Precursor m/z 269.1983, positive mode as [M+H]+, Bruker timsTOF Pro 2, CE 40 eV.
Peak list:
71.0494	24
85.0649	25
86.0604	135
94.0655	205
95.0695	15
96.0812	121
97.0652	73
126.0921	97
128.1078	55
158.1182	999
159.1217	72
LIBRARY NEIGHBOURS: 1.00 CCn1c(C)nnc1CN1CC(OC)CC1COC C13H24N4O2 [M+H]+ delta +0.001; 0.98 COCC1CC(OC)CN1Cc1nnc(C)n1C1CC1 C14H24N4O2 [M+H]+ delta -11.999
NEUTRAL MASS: 268.1899
FORMULA: C13H24N4O2
PRECURSOR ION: C13H25N4O2+
FRAGMENTS: 158.1182 C8H16NO2+; 126.0921 C7H12NO+; 96.0812 C6H10N+; 94.0655 C6H8N+; 86.0604 C4H8NO+
GROUPS: methoxy, tertiary amine, pyrrolidine
SMILES: C(C)Cn1ncnc1CN1CC(OC)CC1COC
